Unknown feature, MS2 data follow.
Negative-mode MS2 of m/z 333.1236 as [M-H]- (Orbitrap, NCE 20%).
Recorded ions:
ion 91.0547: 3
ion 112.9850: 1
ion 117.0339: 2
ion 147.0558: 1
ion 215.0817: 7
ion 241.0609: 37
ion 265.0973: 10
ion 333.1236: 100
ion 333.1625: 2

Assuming [M-H]-, what neutral mass results? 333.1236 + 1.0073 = 334.1309 Da.
32 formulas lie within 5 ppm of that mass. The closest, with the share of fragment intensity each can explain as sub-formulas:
C15H19ClN6O 0.0 ppm, 99%
C16H22F3O2P -0.2 ppm, 98%
C10H16F2N8O3 -1.4 ppm, 99%
C20H18N2O3 -2.6 ppm, 99%
C11H20FN6O3P -2.9 ppm, 99%
Candidate C20H18N2O3 preferred (-2.6 ppm, RDBE 13); candidates such as C15H19ClN6O achieve the same coverage only with more heteroatom kinds.
The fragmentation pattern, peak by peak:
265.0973 C16H13N2O2-, loss of C4H4O
241.0609 C13H9N2O3-, loss of toluene (C7H8)
215.0817 C12H11N2O2-, loss of C8H6O
91.0547 C7H7-, loss of C13H10N2O3
Fragment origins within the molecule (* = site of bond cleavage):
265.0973 *C(=O)Nc1ccc(C)c(NC(=O)Cc2ccccc2)c1
241.0609 *C(=O)Nc1cc(NC(=O)c2ccco2)ccc1C
215.0817 *Nc1cc(NC(=O)c2ccco2)ccc1C
91.0547 *Cc1ccccc1
Assigned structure Cc1ccc(NC(=O)c2ccco2)cc1NC(=O)Cc1ccccc1; molecular formula C20H18N2O3.
